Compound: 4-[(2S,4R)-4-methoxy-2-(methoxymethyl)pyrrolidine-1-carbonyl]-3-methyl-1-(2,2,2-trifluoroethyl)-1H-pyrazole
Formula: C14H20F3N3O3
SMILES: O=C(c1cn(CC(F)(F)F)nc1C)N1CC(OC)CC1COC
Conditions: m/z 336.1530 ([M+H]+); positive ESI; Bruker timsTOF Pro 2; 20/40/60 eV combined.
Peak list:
171.0373 / 4 | 191.0435 / 100 = C7H6F3N2O+ | 304.1275 / 10 = C13H17F3N3O2+ | 336.1534 / 16 = C14H21F3N3O3+
CCS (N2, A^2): 172.1
